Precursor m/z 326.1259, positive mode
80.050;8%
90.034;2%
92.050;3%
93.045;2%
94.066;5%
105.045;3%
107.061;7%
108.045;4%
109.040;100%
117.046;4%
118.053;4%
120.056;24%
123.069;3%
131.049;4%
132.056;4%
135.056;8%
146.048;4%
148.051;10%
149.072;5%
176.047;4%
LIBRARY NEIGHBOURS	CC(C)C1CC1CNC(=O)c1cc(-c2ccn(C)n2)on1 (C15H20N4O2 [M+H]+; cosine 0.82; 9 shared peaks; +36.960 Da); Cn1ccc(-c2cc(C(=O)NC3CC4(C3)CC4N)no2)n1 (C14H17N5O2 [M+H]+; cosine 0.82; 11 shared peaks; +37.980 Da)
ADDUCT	[M+H]+
NEUTRAL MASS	325.1175
CANDIDATE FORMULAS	C15H20ClN3O3 (-2.1 ppm), C9H20F4N3O3P (+2.4 ppm), C16H15N5O3 (+3.5 ppm), C14H12FN9 (-4.1 ppm), C16H18ClF2N3 (+8.9 ppm); 43 CHNOPSFCl formulas within 10 ppm
FORMULA	C16H15N5O3
PRECURSOR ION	C16H16N5O3+
FRAGMENTS	148.051 C7H6N3O+; 120.056 C6H6N3+; 109.040 C5H5N2O+
SMILES	C(=O)(c1cc(-c2ccn(C)n2)on1)N1CCOc2ncc(C)cc21
INSTRUMENT	Bruker timsTOF Pro 2
COLLISION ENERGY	60 eV
CCS	179.8
